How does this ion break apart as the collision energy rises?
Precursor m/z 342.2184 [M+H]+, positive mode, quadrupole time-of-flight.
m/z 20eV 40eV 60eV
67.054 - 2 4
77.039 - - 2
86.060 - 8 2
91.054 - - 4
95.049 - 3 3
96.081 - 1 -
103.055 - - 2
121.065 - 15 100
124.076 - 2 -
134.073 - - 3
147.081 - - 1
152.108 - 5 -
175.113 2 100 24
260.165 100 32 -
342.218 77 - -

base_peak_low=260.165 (C16H22NO2+); base_peak_high=121.065 (C8H9O+)
Assign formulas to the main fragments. 260.165 C16H22NO2+, 175.113 C12H15O+, 121.065 C8H9O+
Molecular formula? C20H27N3O2
Give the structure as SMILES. COc1ccc(C2(C(=O)NCCCn3ccnc3C)CCCC2)cc1
